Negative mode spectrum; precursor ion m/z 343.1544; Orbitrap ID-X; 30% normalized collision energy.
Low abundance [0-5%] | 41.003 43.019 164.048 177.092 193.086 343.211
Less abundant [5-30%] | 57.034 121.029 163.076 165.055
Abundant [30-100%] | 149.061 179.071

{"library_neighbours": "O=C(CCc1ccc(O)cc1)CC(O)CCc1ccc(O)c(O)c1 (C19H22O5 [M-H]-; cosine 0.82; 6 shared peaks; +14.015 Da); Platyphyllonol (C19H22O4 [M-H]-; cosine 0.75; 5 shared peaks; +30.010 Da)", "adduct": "[M-H]-", "formula": "C20H24O5", "precursor_ion": "C20H23O5-", "fragments": "179.071 C10H11O3-; 165.055 C9H9O3-; 149.061 C9H9O2-"}
